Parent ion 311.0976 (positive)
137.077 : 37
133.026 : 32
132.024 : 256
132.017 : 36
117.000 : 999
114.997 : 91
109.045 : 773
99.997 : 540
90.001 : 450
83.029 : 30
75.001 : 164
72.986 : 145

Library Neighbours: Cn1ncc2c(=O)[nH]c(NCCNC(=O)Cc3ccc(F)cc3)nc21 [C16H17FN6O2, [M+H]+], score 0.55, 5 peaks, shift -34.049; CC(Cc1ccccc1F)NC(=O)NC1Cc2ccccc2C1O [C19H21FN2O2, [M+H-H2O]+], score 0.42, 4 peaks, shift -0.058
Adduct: [M+H]+
Candidate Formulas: C13H15FN4O2S (+1.1 ppm), C8H15F5N4OS (+5.3 ppm), C12H19FO6S (+5.4 ppm); 60 CHNOPSFCl formulas within 10 ppm
Formula: C13H15FN4O2S
Fragments: 109.045 C7H6F+; 99.997 C2H2N3S+; 75.001 CH3N2S+
Smiles: COc1nnc(NC(=O)NC(C)(C)c2cccc(F)c2)s1
Instrument: Bruker timsTOF Pro 2
Collision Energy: 60 eV
Ccs: 168.8
